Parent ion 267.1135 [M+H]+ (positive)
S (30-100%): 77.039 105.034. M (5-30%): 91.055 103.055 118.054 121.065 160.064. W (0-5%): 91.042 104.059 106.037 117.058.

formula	C16H14N2O2
precursor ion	C16H15N2O2+
fragments	160.064 C9H8N2O+, 118.054 C7H6N2+, 105.034 C7H5O+, 103.055 C8H7+, 77.039 C6H5+
smiles	Cc1cccc(OCc2nnc(-c3ccccc3)o2)c1
instrument	Bruker timsTOF Pro 2
collision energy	40 eV
ccs	167.3
